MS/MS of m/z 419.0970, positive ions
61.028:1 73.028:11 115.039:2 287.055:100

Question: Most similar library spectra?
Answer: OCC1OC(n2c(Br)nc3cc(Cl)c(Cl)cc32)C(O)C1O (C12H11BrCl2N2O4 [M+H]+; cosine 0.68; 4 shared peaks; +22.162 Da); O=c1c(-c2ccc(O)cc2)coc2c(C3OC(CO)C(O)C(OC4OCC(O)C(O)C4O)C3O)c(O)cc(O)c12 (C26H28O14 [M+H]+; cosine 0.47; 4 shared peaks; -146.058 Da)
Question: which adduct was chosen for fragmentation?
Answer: [M+H]+
Question: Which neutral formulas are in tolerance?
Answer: C20H18O10 (-0.7 ppm), C11H17F3N6O6S (+3.6 ppm), C15H17F6N2O3P (+3.9 ppm); 128 CHNOPSFCl formulas within 5 ppm
Question: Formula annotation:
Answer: C20H18O10
Question: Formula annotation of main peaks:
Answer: 287.055 C15H11O6+; 73.028 C3H5O2+
Question: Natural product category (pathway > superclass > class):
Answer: Shikimates and Phenylpropanoids; Flavonoids
Question: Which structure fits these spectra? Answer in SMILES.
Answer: O=c1c(OC2OCC(O)C(O)C2O)c(-c2ccc(O)cc2)oc2cc(O)cc(O)c12
Question: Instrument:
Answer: Orbitrap ID-X
Question: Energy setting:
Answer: NCE 20%
